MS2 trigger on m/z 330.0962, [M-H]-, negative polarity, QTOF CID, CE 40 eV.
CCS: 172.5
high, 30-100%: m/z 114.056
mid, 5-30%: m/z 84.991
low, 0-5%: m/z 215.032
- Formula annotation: C15H16F3NO4
- What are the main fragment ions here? 114.056 C5H8NO2-, 84.991 CF3O-
- SMILES: O=C(O)C1CCCN1C(=O)CCc1ccccc1OC(F)(F)F
